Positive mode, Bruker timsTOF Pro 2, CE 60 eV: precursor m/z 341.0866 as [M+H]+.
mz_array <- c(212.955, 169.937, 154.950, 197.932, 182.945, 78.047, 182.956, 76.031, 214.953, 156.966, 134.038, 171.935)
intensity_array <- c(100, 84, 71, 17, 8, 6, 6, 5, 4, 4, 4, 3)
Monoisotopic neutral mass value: 340.0786
Identify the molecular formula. C15H21BrN2O2
Assign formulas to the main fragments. 212.955 C8H6BrO2+; 197.932 C7H3BrO2+; 182.945 C7H4BrO+; 169.937 C6H3BrO+; 154.950 C6H4Br+
rdbe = 6
What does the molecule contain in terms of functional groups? amide, methoxy, secondary amine, benzene ring, piperidine, aryl bromide
Give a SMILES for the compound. N1(C(=O)c2ccc(Br)cc2OC)CCCC(CNC)C1
